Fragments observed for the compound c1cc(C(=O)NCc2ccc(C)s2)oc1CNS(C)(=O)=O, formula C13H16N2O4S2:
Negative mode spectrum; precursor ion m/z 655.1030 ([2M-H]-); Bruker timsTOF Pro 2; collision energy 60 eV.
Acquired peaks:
>30%: [78.987 [CH3O2S-]; 93.997 [CH4NO2S-]]
5-30%: [63.963 [O2S-]; 110.024 [C5H4NO2-]; 146.026; 178.033 [C9H8NOS-]]
Ion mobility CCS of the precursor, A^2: 238.0
